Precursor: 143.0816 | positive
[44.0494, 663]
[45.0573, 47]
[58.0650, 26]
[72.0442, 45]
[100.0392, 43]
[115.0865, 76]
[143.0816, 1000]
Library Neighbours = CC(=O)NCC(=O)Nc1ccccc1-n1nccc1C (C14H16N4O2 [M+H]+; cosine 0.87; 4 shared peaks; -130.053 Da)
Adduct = [M+H-H2O]+
Candidate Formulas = C6H12N2O3 (+0.6 ppm)
Formula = C6H12N2O3
Precursor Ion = C6H11N2O2+
Fragments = 115.0865 C5H11N2O+; 45.0573 C2H7N+; 44.0494 C2H6N+
Neutral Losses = CO (carbon monoxide) to 115.0865
Smiles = CN(C)NC(=O)CCC(=O)O
Name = Daminozide
Instrument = Orbitrap ID-X
Collision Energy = NCE 20%
